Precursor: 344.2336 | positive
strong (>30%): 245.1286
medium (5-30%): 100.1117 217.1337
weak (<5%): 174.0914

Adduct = [M+H]+
Formula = C20H29N3O2
Groups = amide; urea; benzene ring; piperidine; pyrrolidine
Smiles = C1CCC(c2ccccc2)N1C(=O)NC(C)C(=O)N1CCCCC1C
Instrument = Orbitrap ID-X
Collision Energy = NCE 15%
